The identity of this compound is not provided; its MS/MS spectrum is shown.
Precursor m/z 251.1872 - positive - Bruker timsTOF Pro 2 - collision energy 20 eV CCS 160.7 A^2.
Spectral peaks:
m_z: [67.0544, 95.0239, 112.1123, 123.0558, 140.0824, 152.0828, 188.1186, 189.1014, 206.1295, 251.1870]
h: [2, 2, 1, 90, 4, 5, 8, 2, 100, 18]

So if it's [M+H]+, the molecule itself is 251.1872 - 1.0073 = 250.1799 Da.
The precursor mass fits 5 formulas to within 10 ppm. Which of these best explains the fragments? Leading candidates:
C13H22N4O +2.2 ppm, 95%
C10H23FN4O2 -2.3 ppm, 47%
C11H27N2O2P -4.4 ppm, 50%
C12H27ClN2O -5.1 ppm, 47%
Since C13H22N4O explains more fragment intensity than any rival, it was chosen (+2.2 ppm, RDBE 5).
Explaining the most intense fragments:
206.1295 C11H16N3O+, loss of dimethylamine or ethylamine (C2H7N)
188.1186 C11H14N3+, loss of C2H9NO
152.0828 C7H10N3O+, loss of C6H13N
140.0824 C6H10N3O+, loss of C7H13N
123.0558 C6H7N2O+, loss of C7H16N2
Name: N-[2-cyclopropyl-2-(dimethylamino)ethyl]-1-ethyl-1H-pyrazole-3-carboxamide; Formula: C13H22N4O; SMILES: CCn1ccc(C(=O)NCC(C2CC2)N(C)C)n1
